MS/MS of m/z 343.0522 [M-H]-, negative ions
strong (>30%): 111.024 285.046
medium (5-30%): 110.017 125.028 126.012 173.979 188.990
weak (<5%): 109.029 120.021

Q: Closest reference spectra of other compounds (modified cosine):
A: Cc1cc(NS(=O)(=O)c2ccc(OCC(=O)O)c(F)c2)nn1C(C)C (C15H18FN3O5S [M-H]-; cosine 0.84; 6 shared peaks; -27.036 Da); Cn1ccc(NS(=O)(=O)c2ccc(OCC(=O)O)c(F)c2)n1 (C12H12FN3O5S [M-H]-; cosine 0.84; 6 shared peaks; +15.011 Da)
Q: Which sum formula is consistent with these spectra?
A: C12H13FN4O5S
Q: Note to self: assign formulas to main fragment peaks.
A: 285.046 C10H10FN4O3S-
Q: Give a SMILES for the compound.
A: Cn1ncnc1CNS(=O)(=O)c1ccc(OCC(=O)O)c(F)c1
Q: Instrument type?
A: Bruker timsTOF Pro 2
Q: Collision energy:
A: 40 eV
Q: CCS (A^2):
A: 168.7
